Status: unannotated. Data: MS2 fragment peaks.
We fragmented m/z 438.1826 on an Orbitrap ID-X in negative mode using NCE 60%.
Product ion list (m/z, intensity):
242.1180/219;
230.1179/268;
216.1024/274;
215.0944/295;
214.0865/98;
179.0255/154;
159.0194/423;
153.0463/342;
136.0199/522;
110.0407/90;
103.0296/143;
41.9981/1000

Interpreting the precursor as [M-H]- gives M = 438.1826 + 1.0073, i.e. 439.1899 Da.
75 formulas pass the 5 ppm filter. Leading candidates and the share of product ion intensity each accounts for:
C19H27ClFN7O2 0.0 ppm, 100%
C18H27FN7O3P +0.4 ppm, 100%
C17H23F2N9O3 +1.6 ppm, 100%
C24H26FN3O4 -2.0 ppm, 100%
C15H28F2N7O4P -2.2 ppm, 89%
The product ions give C24H26FN3O4 and C17H23F2N9O3 the same support; formula: C24H26FN3O4 (-2.0 ppm, RDBE 13).
Interpretation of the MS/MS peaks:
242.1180 C15H16NO2-, loss of C9H9FN2O2
230.1179 C14H16NO2-, loss of C10H9FN2O2
216.1024 C13H14NO2-, loss of C11H11FN2O2
215.0944 C13H13NO2-, loss of C11H12FN2O2
159.0194 C8H3N2O2-, loss of C16H22FNO2
136.0199 C7H3FNO-, loss of C17H22N2O3
41.9981 CNO-, loss of C23H25FN2O3; cyanate
Bond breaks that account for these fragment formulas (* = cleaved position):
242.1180 *C1c2cc3c(cc2C2(CCCC2)CN1*)OCCO3
159.0194 *C(=O)Nc1ccc(*)c(C(N)=O)c1
136.0199 *c1ccc(F)c(C(N)=O)c1
Record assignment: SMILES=CC1c2cc3c(cc2C2(CCCC2)CN1C(=O)Nc1ccc(F)c(C(N)=O)c1)OCCO3; formula=C24H26FN3O4
